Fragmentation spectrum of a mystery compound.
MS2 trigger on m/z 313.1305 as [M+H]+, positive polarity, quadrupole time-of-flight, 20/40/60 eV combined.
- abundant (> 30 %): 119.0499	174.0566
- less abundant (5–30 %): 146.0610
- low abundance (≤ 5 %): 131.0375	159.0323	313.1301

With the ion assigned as [M+H]+, the free molecule has mass 313.1305 - 1.0073 = 312.1232.
Candidates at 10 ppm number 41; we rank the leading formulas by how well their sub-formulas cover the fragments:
C13H17FN4O4 -0.5 ppm, 100%
C9H16N10OS +1.0 ppm, 100%
C16H16N4O3 +3.1 ppm, 100%
Coverage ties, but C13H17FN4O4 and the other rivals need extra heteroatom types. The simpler C16H16N4O3 is right (+3.1 ppm; RDBE 11).
Identify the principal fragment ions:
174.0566 C10H8NO2+, loss of C6H9N3O
146.0610 C9H8NO+, loss of C7H9N3O2
Substructure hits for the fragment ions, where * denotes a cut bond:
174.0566 *C(=O)c1cc2cc(OC)ccc2[nH]1
146.0610 *c1cc2cc(OC)ccc2[nH]1
Note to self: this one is COc1ccc2[nH]c(C(=O)NCc3nnc(C4CC4)o3)cc2c1, C16H16N4O3.
